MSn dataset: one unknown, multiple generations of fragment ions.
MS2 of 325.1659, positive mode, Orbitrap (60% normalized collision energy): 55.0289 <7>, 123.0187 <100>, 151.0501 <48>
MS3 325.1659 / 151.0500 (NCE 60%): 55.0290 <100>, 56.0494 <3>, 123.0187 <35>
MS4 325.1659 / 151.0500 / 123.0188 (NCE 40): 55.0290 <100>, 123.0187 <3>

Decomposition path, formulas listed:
C18H21N4O2+, minus C11H14N2 gives C7H7N2O2+, minus C2H4 gives C5H3N2O2+
adduct	[M+H]+
formula	C18H20N4O2
smiles	O=C(c1cnn2c1OCCC2)N1CCN(C2CC2)c2ccccc21
